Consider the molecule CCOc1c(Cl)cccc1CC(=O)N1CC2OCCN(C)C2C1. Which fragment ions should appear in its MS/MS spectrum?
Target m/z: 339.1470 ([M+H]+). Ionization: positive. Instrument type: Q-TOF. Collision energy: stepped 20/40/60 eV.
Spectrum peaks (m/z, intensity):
strong (>30%): 141.0108 143.1184 169.0057 339.1477
medium (5-30%): 68.0503 77.0395 86.0609 113.0154 125.0160 169.0423 293.1058
weak (<5%): 70.0659 76.0765 99.0921 100.0763 105.0702 112.0763 114.0917 126.0920
Collision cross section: 173.8
